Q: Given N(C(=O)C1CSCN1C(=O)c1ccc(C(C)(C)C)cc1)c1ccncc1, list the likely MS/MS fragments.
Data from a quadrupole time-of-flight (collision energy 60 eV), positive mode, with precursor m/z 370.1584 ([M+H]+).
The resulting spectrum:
peak_mz = [161.097,146.073,133.102,131.086,118.078,117.070,107.061,105.070,95.061,91.055,78.035]
height = [100,23,8,2,14,3,3,12,40,9,2]
Ion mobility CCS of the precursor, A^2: 202.5
